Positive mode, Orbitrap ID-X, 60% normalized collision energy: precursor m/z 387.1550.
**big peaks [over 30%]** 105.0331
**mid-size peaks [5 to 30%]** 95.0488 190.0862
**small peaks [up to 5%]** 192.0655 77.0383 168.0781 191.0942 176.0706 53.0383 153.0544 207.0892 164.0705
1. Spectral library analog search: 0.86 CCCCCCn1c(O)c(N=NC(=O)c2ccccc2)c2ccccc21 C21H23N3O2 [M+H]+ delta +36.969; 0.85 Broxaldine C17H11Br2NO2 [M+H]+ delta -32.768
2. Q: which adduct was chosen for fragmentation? [M+H]+
3. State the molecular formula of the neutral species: C20H22N2O6
4. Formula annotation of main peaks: 192.0655 C10H10NO3+, 190.0862 C11H12NO2+, 168.0781 C9H12O3+, 105.0331 C7H5O+, 77.0383 C6H5+
5. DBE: 11
6. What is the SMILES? COc1cc(N2CC(CNC(=O)c3ccccc3)OC2=O)cc(OC)c1OC
